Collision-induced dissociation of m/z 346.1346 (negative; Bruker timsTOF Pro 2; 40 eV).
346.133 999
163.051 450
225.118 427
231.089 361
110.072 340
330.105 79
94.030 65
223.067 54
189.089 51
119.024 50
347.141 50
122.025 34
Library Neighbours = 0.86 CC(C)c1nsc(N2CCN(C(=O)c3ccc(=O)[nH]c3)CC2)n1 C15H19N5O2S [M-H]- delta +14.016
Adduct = [M-H]-
Neutral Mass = 347.1416
Formula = C16H21N5O2S
Fragments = 330.105 C15H16N5O2S-, 225.118 C10H17N4S-, 223.067 C9H11N4OS-, 163.051 C8H7N2O2-, 94.030 C5H4NO-
Smiles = CC(C)(C)c1nsc(N2CCN(C(=O)c3ccc(=O)[nH]c3)CC2)n1
